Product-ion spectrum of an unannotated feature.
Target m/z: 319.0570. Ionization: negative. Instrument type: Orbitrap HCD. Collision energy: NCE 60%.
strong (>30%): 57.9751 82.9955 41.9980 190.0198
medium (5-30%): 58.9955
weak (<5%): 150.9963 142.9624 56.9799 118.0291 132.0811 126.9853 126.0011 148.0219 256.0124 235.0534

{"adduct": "[M-H]-", "formula": "C15H16N2O2S2", "smiles": "O=C(NC(=S)N(CCO)Cc1ccccc1)c1cccs1"}
